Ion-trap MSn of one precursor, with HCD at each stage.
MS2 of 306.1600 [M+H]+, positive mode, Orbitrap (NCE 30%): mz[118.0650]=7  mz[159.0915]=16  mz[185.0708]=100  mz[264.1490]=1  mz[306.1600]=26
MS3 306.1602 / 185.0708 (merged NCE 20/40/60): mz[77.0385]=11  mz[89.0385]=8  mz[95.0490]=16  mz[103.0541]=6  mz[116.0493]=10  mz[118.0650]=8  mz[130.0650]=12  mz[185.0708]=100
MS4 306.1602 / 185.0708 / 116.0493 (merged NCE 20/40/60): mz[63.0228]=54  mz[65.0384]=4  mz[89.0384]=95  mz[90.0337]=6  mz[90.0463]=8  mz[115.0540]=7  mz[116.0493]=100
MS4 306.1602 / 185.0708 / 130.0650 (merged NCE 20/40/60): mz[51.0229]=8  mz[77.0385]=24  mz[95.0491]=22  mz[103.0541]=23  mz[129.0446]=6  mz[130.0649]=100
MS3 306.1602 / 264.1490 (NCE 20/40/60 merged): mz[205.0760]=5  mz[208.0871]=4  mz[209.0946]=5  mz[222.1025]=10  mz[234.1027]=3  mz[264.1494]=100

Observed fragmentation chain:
C19H20N3O+, minus C8H11N gives C11H9N2O+, minus C3H3NO gives C8H6N+
C19H20N3O+, minus C8H11N gives C11H9N2O+, minus C2HNO gives C9H8N+
C19H20N3O+, minus C2H2O gives C17H18N3+
FORMULA: C19H19N3O
SMILES: CCc1ccccc1NC(=O)c1cnn(-c2ccccc2)c1C
